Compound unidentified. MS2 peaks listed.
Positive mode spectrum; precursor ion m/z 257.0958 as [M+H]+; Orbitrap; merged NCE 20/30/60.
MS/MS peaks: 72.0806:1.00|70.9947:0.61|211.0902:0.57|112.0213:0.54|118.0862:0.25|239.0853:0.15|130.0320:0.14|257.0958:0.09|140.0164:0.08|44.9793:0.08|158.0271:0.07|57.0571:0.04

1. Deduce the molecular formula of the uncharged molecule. C11H16N2O3S
2. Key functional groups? carboxylic acid; amide; thiazole
3. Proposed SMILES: CCC(C(=O)O)N(C)C(=O)Cc1csc(C)n1
